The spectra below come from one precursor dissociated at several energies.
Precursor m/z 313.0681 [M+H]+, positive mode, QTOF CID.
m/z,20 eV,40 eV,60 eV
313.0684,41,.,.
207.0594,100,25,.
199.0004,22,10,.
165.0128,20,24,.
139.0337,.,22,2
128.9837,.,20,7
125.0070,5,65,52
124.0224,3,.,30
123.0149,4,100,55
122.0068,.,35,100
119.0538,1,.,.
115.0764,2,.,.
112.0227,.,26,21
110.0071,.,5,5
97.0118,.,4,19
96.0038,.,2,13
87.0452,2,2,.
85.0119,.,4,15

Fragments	199.0004 C7H7N2OS2+; 165.0128 C7H5N2OS+; 139.0337 C6H7N2S+; 97.0118 C5H5S+; 96.0038 C5H4S+; 85.0119 C4H5S+
Formula	C13H16N2O3S2
Name	ethyl 2-{[5-(3-methylthiophen-2-yl)-1,3,4-oxadiazol-2-yl]sulfanyl}butanoate
Smiles	C(CC)(Sc1nnc(-c2sccc2C)o1)C(=O)OCC
